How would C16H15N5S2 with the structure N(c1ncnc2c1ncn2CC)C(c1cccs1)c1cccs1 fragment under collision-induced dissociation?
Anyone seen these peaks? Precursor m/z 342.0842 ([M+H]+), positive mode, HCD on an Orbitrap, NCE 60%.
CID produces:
{"peaks": [[178.9985, 100, "C9H7S2+"], [135.0264, 30], [44.9794, 9], [147.0667, 6, "C7H7N4+"], [134.0186, 5], [119.0353, 5, "C5H3N4+"], [147.0265, 4], [112.0216, 4, "C5H6NS+"], [91.0543, 3], [146.0463, 3, "C6H4N5+"], [230.0499, 2, "C10H8N5S+"]]}
